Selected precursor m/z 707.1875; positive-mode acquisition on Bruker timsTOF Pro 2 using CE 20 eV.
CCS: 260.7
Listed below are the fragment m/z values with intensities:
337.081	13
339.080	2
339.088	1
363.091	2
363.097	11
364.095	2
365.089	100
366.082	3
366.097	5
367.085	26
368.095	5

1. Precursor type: [2M+Na]+
2. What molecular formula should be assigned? C16H15ClN6O
